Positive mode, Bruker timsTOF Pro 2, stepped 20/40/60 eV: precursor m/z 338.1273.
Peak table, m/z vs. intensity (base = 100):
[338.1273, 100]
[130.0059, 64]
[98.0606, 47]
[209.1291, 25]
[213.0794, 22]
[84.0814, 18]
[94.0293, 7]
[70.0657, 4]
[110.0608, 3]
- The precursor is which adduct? [M+H]+
- Monoisotopic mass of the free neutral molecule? 337.1193
- Formulas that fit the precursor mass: C11H23ClF3N3OS (-0.7 ppm), C16H20ClN3O3 (+2.1 ppm), C14H19N5O3S (-2.5 ppm), C15H20N3O4P (+2.6 ppm); 62 CHNOPSFCl formulas within 10 ppm
- What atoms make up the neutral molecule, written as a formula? C16H20ClN3O3
- Which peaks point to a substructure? 84.0814 = tetrahydropyridinium (piperidine type)
- Structure, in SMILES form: C1CC(Oc2cncc(Cl)c2)CCN1C(=O)C1CCCC(=O)N1
